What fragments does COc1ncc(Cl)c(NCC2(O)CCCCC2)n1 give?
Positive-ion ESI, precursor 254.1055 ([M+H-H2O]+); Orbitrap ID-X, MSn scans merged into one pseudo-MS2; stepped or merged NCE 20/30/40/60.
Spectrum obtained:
INTENSE [over 30%]: 160.0270,254.1051 | MODERATE [5 to 30%]: 143.0005,67.0540,95.0853,100.9901,73.9791,128.9849 | FAINT [up to 5%]: 55.0541,172.0271,117.0213,57.0697,75.9948,128.0010,90.0103
